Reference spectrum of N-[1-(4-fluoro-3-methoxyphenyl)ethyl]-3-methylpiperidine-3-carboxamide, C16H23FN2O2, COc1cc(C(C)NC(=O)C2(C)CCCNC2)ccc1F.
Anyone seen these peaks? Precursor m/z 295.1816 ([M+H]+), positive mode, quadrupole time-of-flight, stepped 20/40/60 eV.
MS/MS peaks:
* 98.0972,67
* 103.0550,15
* 109.0454,12
* 126.0921,17
* 138.0484,28
* 143.1188,26
* 153.0718,100
* 295.1823,81
Collision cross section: 175.2
